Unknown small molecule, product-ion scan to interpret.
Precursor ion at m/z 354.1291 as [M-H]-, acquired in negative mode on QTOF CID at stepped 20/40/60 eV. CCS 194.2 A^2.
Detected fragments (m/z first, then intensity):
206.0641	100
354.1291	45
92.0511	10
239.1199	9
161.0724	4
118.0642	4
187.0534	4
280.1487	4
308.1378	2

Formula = C19H21N3O2S
Smiles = Cc1ccc(C(=O)N2CSCC2C(=O)Nc2ccc(C)c(C)c2)cn1
